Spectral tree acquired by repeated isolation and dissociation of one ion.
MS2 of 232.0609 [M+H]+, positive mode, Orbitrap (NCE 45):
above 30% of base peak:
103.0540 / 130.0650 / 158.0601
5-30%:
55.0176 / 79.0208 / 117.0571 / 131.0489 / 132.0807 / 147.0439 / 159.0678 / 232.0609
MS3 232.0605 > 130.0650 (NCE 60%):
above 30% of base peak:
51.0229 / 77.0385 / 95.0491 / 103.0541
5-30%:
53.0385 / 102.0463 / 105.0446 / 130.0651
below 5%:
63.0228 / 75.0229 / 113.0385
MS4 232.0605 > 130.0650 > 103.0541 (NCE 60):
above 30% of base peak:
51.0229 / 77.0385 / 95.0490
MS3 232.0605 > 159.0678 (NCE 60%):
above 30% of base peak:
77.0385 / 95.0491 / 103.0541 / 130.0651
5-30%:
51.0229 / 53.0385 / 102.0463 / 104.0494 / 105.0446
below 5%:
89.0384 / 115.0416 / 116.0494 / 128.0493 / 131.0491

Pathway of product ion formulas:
C12H10NO4+ -(C3H2O4)-> C9H8N+ -(CHN)-> C8H7+
C12H10NO4+ -(C2HO3)-> C10H9NO+
Question: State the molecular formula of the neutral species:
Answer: C12H9NO4
Question: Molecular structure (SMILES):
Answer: O=C(O)c1cc(-c2ccc3c(c2)CCO3)on1
